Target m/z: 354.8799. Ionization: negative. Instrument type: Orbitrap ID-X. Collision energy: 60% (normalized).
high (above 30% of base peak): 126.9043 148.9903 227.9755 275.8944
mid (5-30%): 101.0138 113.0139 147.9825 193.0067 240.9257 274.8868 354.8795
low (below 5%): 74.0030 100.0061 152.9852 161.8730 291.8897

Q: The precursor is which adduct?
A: [M-H]-
Q: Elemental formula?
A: C8H6ClIN2O2S
Q: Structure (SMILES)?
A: CS(=O)(=O)c1nc2cc(I)c(Cl)cc2[nH]1
